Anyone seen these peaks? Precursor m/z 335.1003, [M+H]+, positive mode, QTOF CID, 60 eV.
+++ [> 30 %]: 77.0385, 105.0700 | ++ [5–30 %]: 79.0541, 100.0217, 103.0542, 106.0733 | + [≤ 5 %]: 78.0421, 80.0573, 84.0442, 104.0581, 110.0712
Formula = C15H18N4OS2
Smiles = CC(NC(=O)CSc1nnc(NC2CC2)s1)c1ccccc1
